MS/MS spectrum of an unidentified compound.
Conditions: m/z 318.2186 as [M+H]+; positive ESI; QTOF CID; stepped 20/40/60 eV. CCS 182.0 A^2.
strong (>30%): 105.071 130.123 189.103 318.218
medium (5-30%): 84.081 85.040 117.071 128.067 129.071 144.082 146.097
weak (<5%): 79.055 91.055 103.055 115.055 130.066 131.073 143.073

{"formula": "C18H27N3O2", "name": "4-ethoxy-N-[(1,2,3,4-tetrahydroisoquinolin-3-yl)methyl]piperidine-1-carboxamide", "smiles": "CCOC1CCN(C(=O)NCC2Cc3ccccc3CN2)CC1"}
